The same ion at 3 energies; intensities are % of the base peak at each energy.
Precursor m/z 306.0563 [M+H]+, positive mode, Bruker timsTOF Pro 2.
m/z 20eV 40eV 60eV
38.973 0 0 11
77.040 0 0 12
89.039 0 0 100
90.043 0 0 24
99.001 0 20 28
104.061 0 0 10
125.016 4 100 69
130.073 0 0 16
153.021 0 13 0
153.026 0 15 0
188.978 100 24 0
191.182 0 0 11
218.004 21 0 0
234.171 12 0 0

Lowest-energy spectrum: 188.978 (C7H6ClO2S+) on top. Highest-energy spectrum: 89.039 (C7H5+) on top.
Write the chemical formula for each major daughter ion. 218.004 C8H9ClNO2S+; 188.978 C7H6ClO2S+; 153.026 C7H7NOS+; 125.016 C7H6Cl+; 89.039 C7H5+; 77.040 C6H5+. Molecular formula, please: C12H16ClNO4S. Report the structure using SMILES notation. Cc1ccc(S(=O)(=O)NCC2(CO)COC2)cc1Cl.
